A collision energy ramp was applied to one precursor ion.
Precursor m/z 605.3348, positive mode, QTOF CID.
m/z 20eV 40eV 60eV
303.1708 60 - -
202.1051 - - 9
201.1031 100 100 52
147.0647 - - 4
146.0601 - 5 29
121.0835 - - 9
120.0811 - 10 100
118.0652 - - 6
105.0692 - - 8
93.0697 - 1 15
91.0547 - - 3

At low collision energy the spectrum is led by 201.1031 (C12H13N2O+); at high energy, 120.0811 (C8H10N+) takes over.
1. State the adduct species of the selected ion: [2M+H]+
2. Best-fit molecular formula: C17H22N2O3
3. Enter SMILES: C#CCNC(=O)NCc1ccc(COC2CCOCC2)cc1
